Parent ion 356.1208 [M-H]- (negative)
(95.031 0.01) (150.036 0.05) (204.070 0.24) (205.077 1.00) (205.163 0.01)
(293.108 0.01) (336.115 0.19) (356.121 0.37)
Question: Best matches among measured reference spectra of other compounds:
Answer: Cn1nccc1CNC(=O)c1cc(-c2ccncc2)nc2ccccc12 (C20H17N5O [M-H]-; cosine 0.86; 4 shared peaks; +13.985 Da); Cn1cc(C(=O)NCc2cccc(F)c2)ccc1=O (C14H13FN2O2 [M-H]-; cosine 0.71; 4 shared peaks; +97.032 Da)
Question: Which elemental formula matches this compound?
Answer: C22H16FN3O
Question: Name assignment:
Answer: N-[(2-fluorophenyl)methyl]-2-(pyridin-4-yl)quinoline-4-carboxamide
Question: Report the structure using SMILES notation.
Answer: O=C(NCc1ccccc1F)c1cc(-c2ccncc2)nc2ccccc12
Question: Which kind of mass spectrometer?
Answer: Bruker timsTOF Pro 2
Question: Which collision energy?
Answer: 20/40/60 eV combined
Question: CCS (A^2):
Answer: 190.2
